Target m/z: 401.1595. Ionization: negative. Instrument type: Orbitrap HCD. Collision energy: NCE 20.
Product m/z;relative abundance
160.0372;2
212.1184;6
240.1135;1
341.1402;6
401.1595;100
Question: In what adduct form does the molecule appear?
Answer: [M-H]-
Question: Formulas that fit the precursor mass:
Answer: C21H21F3N4O (+0.1 ppm), C16H35O5PS2 (+1.1 ppm), C16H33ClFN2O2PS (-1.3 ppm), C15H31FN2O5S2 (+2.3 ppm), C13H28FN4O7P (-3.0 ppm); 64 CHNOPSFCl formulas within 5 ppm
Question: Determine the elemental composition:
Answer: C21H21F3N4O
Question: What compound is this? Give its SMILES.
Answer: C1CC(c2nc3ccccc3[nH]2)CCN1CC(=O)Nc1ccccc1C(F)(F)F
